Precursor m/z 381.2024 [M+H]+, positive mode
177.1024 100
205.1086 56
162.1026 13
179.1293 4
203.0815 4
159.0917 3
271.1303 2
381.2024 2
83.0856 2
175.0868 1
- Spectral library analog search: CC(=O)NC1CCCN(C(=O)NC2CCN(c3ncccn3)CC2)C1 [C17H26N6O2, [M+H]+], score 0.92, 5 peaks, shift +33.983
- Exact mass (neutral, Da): 380.1961
- Candidate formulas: C20H24N6O2 (-2.5 ppm), C14H28F4N2O5 (+4.4 ppm), C15H27F3N6S (-4.9 ppm); 32 CHNOPSFCl formulas within 5 ppm
- Chemical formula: C20H24N6O2
- Peak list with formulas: 205.1086 C10H13N4O+; 203.0815 C11H11N2O2+; 179.1293 C9H15N4+; 177.1024 C10H13N2O+; 162.1026 C9H12N3+
- Propose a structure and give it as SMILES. O=C(Nc1ccccc1N1CCCC1=O)NC1CCCN(c2ncccn2)C1
- Instrument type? Orbitrap ID-X
- CE: 30% (normalized)
